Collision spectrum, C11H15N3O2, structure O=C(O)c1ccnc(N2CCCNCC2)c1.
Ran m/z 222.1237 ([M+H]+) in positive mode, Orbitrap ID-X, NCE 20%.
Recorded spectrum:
mz_array = np.array([222.1241, 179.0818, 167.0817, 165.0661, 151.0504, 58.0651])
intensity_array = np.array([100, 80, 2, 58, 4, 30])
ann = ["C11H16N3O2+", "C9H11N2O2+", "C8H11N2O2+", "C8H9N2O2+", "C7H7N2O2+", "C3H8N+"]
